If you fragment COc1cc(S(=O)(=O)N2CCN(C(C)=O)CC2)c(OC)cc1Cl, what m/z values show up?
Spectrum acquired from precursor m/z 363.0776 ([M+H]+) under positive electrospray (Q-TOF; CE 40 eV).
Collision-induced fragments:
187.0166 19; 172.0282 15; 171.0209 19; 159.0207 13; 149.0382 18; 143.0261 34; 141.0105 32; 125.9873 10; 124.0527 9; 110.9997 11; 108.0572 37; 86.0835 27; 85.0761 100; 77.0384 19
Ion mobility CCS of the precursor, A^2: 182.1
